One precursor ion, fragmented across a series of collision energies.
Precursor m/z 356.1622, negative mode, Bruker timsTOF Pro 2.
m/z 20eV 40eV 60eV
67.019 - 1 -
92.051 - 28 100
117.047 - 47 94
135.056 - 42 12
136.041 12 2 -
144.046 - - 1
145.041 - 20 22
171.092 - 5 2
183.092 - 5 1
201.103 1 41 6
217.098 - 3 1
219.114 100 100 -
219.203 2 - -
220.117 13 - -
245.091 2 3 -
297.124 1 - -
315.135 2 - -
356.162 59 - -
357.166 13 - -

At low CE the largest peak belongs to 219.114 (C12H15N2O2-); by high CE, 92.051 (C6H6N-) is largest.
1. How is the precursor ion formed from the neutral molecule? [M-H]-
2. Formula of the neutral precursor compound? C19H23N3O4
3. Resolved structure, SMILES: Cc1noc(C)c1CC(=O)Nc1ccccc1C(=O)NCC1CCCO1
